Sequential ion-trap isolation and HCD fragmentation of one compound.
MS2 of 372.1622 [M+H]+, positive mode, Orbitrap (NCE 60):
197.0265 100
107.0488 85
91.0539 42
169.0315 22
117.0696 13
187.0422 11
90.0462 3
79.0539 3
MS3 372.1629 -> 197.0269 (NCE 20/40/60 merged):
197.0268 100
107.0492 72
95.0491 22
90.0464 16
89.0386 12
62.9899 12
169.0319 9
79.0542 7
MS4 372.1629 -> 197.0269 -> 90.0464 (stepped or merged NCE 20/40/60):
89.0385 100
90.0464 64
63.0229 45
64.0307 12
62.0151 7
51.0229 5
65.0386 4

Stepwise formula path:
C21H26NO3S+ -(C12H17N)-> C9H9O3S+ -(C2H3O3S)-> C7H6+
Q: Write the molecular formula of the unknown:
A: C21H25NO3S
Q: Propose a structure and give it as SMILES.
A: c1ccccc1CC1CCCCN1C(=O)c1cc(S(C)(=O)=O)ccc1C
